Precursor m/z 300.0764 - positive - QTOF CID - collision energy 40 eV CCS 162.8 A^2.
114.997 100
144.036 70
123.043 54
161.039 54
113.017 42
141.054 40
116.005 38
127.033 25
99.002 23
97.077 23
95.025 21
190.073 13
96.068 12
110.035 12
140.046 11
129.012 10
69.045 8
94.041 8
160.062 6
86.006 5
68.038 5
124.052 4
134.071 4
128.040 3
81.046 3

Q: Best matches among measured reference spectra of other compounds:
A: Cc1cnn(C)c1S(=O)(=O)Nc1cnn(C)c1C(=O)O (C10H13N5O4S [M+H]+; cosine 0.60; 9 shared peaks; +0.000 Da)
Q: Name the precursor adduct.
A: [M+H]+
Q: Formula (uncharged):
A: C10H13N5O4S
Q: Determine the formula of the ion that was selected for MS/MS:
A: C10H14N5O4S+
Q: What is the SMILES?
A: CCn1nccc1S(=O)(=O)Nc1cnn(C)c1C(=O)O
